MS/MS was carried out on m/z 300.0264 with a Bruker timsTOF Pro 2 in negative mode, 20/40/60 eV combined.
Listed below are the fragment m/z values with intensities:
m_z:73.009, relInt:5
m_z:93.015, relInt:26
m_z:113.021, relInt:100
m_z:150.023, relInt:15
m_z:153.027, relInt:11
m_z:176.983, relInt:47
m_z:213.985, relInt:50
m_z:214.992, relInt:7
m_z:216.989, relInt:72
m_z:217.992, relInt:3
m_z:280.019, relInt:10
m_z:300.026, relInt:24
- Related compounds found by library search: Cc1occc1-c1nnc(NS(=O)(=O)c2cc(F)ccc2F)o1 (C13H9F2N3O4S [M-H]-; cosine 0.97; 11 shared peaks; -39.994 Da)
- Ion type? [M-H]-
- Candidate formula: C11H9F2N3O3S
- Putative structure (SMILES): O=S(=O)(Nc1nnc(C2CC2)o1)c1cccc(F)c1F
